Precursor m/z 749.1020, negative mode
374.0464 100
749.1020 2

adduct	[2M-H]-
formula	C15H18ClNO6S
instrument	Bruker timsTOF Pro 2
collision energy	20/40/60 eV combined
ccs	247.2
